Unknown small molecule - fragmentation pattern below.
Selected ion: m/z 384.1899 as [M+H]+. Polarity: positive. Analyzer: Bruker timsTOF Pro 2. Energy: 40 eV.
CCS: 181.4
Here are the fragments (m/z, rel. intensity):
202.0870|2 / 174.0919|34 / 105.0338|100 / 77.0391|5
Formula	C19H24F3N3O2
Smiles	FC(F)(F)CN1CCCN(C(=O)C2CCCN2C(=O)c2ccccc2)CC1
